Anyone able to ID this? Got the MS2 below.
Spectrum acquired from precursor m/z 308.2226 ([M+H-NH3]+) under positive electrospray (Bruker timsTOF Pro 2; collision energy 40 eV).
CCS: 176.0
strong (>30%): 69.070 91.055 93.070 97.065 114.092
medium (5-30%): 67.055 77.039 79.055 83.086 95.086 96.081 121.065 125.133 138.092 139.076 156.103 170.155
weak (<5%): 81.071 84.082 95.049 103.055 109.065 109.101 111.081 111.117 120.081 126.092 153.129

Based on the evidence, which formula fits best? C18H32N2O3. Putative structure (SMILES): CC1(C)CCCC(CC(=O)NC(CC(N)=O)C2CCOCC2)C1.
